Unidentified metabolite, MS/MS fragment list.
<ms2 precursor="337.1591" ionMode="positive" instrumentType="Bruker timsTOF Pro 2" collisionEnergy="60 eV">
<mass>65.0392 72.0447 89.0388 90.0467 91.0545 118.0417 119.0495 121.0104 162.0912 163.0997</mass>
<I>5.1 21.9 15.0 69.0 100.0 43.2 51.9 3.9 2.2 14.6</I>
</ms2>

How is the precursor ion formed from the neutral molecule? [M+H]+
Formula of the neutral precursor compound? C17H24N2O3S
Output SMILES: CN(C)C(=O)c1cccc(CS(=O)CC(=O)NC2CCCC2)c1
